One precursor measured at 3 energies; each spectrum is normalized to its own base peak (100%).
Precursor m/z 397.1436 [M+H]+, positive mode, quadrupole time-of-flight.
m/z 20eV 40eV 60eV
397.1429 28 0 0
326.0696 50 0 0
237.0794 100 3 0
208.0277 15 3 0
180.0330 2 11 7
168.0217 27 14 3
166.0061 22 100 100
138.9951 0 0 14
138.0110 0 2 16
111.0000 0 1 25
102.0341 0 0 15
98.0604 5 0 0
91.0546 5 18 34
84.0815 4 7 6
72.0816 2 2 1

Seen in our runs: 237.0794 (C12H14ClN2O+) tops the low-energy scan, 166.0061 (C8H5ClNO+) tops the high-energy scan.
1. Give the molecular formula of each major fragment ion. 326.0696 C17H13ClN3O2+, 237.0794 C12H14ClN2O+, 208.0277 C9H7ClN3O+, 180.0330 C8H7ClN3+, 168.0217 C8H7ClNO+, 166.0061 C8H5ClNO+, 138.9951 C7H4ClO+, 138.0110 C7H5ClN+
2. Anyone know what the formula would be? C21H21ClN4O2
3. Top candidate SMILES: O=C(c1ccc(Cl)cc1NCc1noc(Cc2ccccc2)n1)N1CCCC1
